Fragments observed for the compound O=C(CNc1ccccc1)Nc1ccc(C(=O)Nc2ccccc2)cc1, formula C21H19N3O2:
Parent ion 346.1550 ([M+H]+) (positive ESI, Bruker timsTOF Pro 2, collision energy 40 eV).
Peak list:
- Dominant (>30%): 120.0449 [C7H6NO+] 106.0659 [C7H8N+]
- Intermediate (5-30%): 213.1032 [C13H13N2O+] 92.0500 [C6H6N+]
- Minor (<5%): 253.0980 [C15H13N2O2+] 79.0548 [C6H7+] 77.0389 [C6H5+]
Collision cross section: 195.0
